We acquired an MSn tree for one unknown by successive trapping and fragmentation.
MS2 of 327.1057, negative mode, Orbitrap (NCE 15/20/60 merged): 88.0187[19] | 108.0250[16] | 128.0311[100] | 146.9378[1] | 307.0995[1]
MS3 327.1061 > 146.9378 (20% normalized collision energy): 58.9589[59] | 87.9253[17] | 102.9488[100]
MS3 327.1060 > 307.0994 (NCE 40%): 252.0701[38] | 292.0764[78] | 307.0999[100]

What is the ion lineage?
C17H13F2N4O- -(FH)-> C17H12FN4O-
Adduct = [M-H]-
Formula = C17H14F2N4O
Smiles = c1cc(F)cc(F)c1NC(=O)Nc1cnn(C)c1-c1ccccc1
